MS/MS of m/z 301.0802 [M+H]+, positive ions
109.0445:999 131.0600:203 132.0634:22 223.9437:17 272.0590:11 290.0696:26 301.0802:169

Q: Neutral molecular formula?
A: C16H13FN2OS
Q: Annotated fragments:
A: 131.0600 C8H7N2+, 109.0445 C7H6F+
Q: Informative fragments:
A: 109.0445 = fluorobenzyl
Q: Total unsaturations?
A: 11
Q: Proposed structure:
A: Cn1c(SCc2ccccc2F)nc2ccccc2c1=O
Q: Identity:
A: 2-[(2-fluorobenzyl)sulfanyl]-3-methyl-4(3H)-quinazolinone
Q: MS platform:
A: Orbitrap ID-X
Q: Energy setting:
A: NCE 20
